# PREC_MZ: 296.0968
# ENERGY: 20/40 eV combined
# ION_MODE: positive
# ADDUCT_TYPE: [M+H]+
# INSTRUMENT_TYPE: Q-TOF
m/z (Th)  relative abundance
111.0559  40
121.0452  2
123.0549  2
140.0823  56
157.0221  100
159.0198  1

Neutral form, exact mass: 295.0888. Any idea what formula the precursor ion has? C14H16ClFN3O+. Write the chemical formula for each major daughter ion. 157.0221 C8H7ClF+; 140.0823 C6H10N3O+; 111.0559 C5H7N2O+. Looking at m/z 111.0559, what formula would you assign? C5H7N2O+. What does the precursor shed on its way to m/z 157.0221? C6H9N3O. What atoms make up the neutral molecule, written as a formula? C14H15ClFN3O. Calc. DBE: 8. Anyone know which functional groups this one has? secondary amine, benzene ring, aryl fluoride, aryl chloride. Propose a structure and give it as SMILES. C1CC1c1nnc(CNC(C)c2ccc(F)cc2Cl)o1. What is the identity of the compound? [(1S)-1-(2-chloro-4-fluorophenyl)ethyl][(5-cyclopropyl-1,3,4-oxadiazol-2-yl)methyl]amine.
